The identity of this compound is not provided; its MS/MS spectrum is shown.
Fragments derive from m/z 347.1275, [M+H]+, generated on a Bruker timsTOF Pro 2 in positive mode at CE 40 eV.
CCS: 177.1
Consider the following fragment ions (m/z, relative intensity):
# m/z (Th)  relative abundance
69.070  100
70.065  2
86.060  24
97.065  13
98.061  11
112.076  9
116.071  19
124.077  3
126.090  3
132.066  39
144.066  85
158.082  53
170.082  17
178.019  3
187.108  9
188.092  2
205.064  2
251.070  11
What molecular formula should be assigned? C14H22N2O6S. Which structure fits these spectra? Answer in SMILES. O=C(O)C1CN(S(=O)(=O)C2CN(C(=O)C3CCCC3)C2)CCO1.
